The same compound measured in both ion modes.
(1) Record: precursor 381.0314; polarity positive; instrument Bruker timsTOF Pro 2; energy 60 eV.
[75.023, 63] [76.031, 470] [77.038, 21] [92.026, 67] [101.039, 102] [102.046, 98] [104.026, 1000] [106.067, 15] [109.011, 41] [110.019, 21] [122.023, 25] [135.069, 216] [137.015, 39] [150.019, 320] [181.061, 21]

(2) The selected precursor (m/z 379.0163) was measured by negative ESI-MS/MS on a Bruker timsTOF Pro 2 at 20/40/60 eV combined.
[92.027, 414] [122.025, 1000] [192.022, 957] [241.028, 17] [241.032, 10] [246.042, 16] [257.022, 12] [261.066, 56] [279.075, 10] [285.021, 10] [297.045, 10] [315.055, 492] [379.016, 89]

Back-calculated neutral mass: 380.0241 from 381.0314 as [M+H]+, 380.0236 from 379.0163 as [M-H]-.
1. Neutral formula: C16H13ClN2O5S
2. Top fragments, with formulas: from the [M+H]+ precursor, 150.019 C7H4NO3+, 102.046 C8H6+, 101.039 C8H5+, 76.031 C6H4+, 75.023 C6H3+
3. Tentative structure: CN(C(=O)c1cccc([N+](=O)[O-])c1)C1CS(=O)(=O)c2ccc(Cl)cc21
